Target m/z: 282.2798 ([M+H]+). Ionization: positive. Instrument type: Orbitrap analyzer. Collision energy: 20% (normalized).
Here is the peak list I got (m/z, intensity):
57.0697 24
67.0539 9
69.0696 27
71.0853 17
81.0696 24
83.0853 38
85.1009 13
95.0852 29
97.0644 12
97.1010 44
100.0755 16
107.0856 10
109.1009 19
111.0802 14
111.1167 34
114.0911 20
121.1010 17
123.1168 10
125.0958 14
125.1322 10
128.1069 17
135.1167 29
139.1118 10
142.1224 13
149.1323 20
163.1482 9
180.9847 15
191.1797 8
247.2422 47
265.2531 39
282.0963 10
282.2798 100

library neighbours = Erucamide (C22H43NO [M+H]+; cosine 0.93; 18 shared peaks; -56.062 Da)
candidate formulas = C18H35NO (+2.3 ppm)
formula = C18H35NO
fragments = 265.2531 C18H33O+, 247.2422 C18H31+, 135.1167 C10H15+, 111.1167 C8H15+, 97.1010 C7H13+, 95.0852 C7H11+, 83.0853 C6H11+, 69.0696 C5H9+
neutral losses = H3N (ammonia) to 265.2531
class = Lipids and lipid-like molecules / Fatty Acyls
groups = amide; long alkyl chain
smiles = CCCCCCCCC=CCCCCCCCC(N)=O
name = Oleamide
